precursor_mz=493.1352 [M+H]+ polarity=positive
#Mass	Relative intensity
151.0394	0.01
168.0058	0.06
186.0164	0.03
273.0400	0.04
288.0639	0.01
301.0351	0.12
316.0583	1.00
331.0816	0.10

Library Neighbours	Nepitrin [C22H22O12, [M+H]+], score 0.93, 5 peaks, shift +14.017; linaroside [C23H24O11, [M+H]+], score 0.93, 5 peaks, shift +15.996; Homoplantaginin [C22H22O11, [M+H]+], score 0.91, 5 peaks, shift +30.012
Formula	C23H24O12
Class	Phenylpropanoids and polyketides > Flavonoids > Flavonoid glycosides
Groups	phenol; alcohol; methoxy; glycoside; benzene ring
Smiles	COc1cc(-c2cc(=O)c3c(O)c(OC)c(OC4OC(CO)C(O)C(O)C4O)cc3o2)ccc1O
Name	jaceoside
Instrument	Orbitrap ID-X
Collision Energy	NCE 60%
